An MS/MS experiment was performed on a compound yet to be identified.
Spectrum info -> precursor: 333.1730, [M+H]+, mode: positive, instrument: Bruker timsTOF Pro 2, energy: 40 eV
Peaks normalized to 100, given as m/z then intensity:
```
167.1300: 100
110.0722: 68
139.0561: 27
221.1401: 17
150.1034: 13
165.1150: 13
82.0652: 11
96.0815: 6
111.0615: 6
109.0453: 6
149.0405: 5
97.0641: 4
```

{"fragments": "221.1401 C11H17N4O+; 149.0405 C9H6FO+; 139.0561 C8H8FO+; 111.0615 C7H8F+; 109.0453 C7H6F+; 97.0641 C6H9O+; 96.0815 C6H10N+; 82.0652 C5H8N+", "formula": "C17H21FN4O2", "smiles": "CC(Oc1cccc(F)c1)C(=O)N1CCC(c2nncn2C)CC1"}
